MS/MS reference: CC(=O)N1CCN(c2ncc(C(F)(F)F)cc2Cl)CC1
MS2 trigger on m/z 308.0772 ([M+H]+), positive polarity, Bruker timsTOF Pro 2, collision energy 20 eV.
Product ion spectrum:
mass 266.0674 | h 100 | ion C10H12ClF3N3+;
mass 308.0778 | h 67 | ion C12H14ClF3N3O+;
mass 223.0250 | h 26 | ion C8H7ClF3N2+;
mass 288.0716 | h 9 | ion C12H13ClF2N3O+;
mass 265.0350 | h 7 | ion C10H9ClF3N2O+;
mass 86.0603 | h 4 | ion C4H8NO+;
mass 112.0759 | h 2 | ion C6H10NO+
